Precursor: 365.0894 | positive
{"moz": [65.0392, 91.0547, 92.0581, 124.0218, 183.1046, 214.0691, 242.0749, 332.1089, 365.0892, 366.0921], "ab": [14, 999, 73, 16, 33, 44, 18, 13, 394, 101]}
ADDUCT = [M+H]+
FORMULA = C19H16N4S2
FRAGMENTS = 91.0547 C7H7+
SMILES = c1ccc(Cn2c(SCc3ccncc3)nnc2-c2cccs2)cc1
INSTRUMENT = Bruker timsTOF Pro 2
COLLISION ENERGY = stepped 20/40/60 eV
CCS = 183.0
